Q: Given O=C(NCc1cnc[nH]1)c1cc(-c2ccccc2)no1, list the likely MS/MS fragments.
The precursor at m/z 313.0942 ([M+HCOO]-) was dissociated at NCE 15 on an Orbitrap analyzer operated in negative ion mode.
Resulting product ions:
41.9981(24) CNO-
122.0354(3) C5H4N3O-
187.0505(64) C10H7N2O2-
267.0879(100) C14H11N4O2-
